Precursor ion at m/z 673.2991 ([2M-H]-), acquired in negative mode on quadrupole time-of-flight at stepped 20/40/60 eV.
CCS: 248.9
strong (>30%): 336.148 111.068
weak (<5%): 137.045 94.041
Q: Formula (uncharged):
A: C18H19N5O2
Q: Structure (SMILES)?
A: CC(NC(=O)NCc1ccc(Oc2ccccc2)cc1)c1nc[nH]n1
